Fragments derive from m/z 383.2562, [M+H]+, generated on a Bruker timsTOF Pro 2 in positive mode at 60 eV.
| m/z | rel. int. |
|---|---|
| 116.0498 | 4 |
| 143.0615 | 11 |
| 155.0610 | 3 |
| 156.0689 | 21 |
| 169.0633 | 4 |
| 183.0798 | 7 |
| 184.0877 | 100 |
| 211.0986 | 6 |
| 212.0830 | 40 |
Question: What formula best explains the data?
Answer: C21H30N6O
Question: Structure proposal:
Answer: Cc1ccc(Nc2cccc(C(=O)NCC(C)CN3CCN(C)CC3)c2)nn1
